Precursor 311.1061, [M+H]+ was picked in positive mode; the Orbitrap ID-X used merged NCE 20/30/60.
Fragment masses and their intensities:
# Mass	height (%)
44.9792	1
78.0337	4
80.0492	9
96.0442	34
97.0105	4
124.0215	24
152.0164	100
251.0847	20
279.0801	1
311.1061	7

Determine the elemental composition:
C14H18N2O4S
Which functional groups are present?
ester; amide; methoxy; thioether; pyridine; pyrrolidine
Structural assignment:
COC(=O)C1CC(OC)CN1C(=O)c1cccnc1SC
